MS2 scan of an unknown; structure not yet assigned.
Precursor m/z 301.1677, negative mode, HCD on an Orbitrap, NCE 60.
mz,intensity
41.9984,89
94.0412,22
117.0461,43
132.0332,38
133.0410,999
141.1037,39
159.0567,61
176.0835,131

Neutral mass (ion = [M-H]-): 301.1677 + 1.0073 = 302.1750 Da.
Formula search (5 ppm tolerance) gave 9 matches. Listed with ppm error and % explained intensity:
C9H22N10S 0.0 ppm, 5%
C13H23FN4O3 -1.5 ppm, 11%
C16H22N4O2 +2.3 ppm, 100%
C14H27N2O3P -3.2 ppm, 9%
C15H27ClN2O2 -3.7 ppm, 9%
Given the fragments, C16H22N4O2 is the most plausible formula (+2.3 ppm; RDBE 8).
Reading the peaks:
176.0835 C9H10N3O-, loss of C7H11NO
159.0567 C9H7N2O-, loss of C7H14N2O
133.0410 C7H5N2O-, loss of C9H16N2O
117.0461 C7H5N2-, loss of C9H16N2O2
41.9984 CNO-, loss of C15H21N3O; cyanate
Compound: O=C(CCC1CCNC1)NCCn1c(=O)[nH]c2ccccc21; Formula: C16H22N4O2
Heads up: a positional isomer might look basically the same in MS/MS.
